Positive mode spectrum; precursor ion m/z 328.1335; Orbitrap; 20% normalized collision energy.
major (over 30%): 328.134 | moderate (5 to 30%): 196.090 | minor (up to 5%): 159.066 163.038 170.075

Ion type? [M+H]+
Based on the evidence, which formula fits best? C15H17N7S
Candidate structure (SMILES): Cc1cc(N(C)C2CN(c3nccnc3C#N)C2)nc(SC)n1
